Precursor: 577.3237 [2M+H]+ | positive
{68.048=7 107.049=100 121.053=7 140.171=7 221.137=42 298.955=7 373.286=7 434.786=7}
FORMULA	C15H20N4O2
SMILES	CC(CCc1ccc(O)cc1)NC(=O)CCn1ccnn1
INSTRUMENT	Bruker timsTOF Pro 2
COLLISION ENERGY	60 eV
CCS	228.0
